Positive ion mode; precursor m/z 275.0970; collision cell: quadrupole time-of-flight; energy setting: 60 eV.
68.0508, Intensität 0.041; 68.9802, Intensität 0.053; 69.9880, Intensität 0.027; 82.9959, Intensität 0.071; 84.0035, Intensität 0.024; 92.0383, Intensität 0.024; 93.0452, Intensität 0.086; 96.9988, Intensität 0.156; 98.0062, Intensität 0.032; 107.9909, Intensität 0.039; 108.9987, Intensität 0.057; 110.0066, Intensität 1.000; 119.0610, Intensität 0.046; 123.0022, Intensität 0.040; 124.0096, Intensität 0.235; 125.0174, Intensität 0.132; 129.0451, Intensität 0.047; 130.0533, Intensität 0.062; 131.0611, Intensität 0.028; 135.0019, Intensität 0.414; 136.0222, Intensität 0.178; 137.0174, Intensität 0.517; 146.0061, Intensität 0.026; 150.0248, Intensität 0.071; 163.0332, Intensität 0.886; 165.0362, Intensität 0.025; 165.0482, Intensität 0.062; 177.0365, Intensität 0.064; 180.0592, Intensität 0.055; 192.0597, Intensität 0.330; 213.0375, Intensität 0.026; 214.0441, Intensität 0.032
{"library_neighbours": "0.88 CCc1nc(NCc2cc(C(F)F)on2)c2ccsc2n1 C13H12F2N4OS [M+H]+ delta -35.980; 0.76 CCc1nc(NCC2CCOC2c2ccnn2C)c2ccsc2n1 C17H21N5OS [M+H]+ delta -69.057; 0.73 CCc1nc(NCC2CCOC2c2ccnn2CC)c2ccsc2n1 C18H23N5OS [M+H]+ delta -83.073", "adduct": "[M+H]+", "formula": "C13H14N4OS", "name": "2-ethyl-N-[(4-methyl-1,2-oxazol-3-yl)methyl]thieno[2,3-d]pyrimidin-4-amine", "smiles": "CCc1nc(NCc2nocc2C)c2ccsc2n1"}
